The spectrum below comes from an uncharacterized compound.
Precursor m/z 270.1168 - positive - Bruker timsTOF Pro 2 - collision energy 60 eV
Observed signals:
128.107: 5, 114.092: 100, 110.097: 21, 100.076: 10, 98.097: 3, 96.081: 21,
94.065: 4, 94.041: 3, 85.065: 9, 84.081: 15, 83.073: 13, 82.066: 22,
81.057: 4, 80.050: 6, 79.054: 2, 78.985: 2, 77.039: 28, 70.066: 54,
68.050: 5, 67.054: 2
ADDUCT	[M+H]+
NEUTRAL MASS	269.1086
PRECURSOR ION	C13H20NO3S+
FRAGMENTS	114.092 C6H12NO+; 110.097 C7H12N+; 96.081 C6H10N+; 84.081 C5H10N+; 83.073 C5H9N+; 82.066 C5H8N+; 77.039 C6H5+; 70.066 C4H8N+
FORMULA	C13H19NO3S
SMILES	O=S(=O)(CCN1CCCC1CO)c1ccccc1
